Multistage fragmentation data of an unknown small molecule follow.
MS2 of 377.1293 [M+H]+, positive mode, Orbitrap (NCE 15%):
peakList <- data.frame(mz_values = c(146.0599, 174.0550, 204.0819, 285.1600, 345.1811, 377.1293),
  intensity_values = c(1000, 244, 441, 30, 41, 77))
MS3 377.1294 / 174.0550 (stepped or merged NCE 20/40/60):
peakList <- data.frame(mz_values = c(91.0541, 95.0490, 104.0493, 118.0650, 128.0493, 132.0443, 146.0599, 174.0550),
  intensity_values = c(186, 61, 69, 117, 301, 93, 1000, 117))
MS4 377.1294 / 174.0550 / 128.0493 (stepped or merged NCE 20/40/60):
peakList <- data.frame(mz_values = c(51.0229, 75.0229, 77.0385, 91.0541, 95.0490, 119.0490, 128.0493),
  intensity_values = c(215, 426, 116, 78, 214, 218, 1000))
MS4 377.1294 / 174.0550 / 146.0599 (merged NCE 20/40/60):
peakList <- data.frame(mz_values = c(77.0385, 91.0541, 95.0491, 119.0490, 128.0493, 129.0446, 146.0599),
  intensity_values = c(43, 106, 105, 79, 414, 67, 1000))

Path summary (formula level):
C22H18FN2O3+, minus C12H10FNO gives C10H8NO2+, minus CH2O2 gives C9H6N+
C22H18FN2O3+, minus C12H10FNO gives C10H8NO2+, minus CO gives C9H8NO+
- Give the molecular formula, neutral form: C22H17FN2O3
- Structure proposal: C(=O)(Nc1c(F)cccc1Oc1ccccc1)C1CC(=O)Nc2ccccc21
